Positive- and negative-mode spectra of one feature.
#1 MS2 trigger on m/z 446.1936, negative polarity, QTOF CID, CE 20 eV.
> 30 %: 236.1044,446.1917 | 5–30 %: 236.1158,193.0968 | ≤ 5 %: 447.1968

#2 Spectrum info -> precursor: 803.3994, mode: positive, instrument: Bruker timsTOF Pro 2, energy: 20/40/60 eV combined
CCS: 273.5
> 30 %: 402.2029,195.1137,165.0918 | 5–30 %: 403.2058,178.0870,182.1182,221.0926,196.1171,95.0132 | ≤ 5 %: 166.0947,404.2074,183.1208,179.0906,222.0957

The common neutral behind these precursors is 401.1954 from 446.1936 as [M+HCOO]-; 401.1961 from 803.3994 as [2M+H]+.
Molecular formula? C21H27N3O5
Major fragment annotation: from the [2M+H]+ precursor, 402.2029 C21H28N3O5+; 195.1137 C10H15N2O2+; 182.1182 C10H16NO2+; 178.0870 C10H12NO2+; 165.0918 C10H13O2+
SMILES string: COc1ccc(CCNC(=O)NC2CCN(C(=O)c3ccoc3)CC2)cc1OC
Common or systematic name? 3-[2-(3,4-dimethoxyphenyl)ethyl]-1-[1-(furan-3-carbonyl)piperidin-4-yl]urea
